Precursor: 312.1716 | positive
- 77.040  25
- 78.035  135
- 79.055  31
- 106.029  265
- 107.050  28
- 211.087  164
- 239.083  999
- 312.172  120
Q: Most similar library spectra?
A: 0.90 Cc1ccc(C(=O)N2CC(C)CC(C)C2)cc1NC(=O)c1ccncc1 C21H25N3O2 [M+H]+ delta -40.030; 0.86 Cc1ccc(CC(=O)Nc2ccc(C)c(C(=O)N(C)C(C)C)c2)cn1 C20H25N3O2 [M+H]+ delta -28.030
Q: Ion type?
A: [M+H]+
Q: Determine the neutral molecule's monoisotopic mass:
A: 311.1634
Q: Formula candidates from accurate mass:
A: C18H21N3O2 (+3.0 ppm), C8H19F2N9O2 (+4.3 ppm), C10H26ClN7S (-5.0 ppm); 26 CHNOPSFCl formulas within 10 ppm
Q: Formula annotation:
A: C18H21N3O2
Q: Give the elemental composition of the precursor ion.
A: C18H22N3O2+
Q: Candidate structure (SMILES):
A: C(=O)(Nc1ccc(C)c(C(=O)N(C)C(C)C)c1)c1cccnc1
Q: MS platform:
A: Bruker timsTOF Pro 2
Q: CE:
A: stepped 20/40/60 eV
Q: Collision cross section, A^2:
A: 178.4
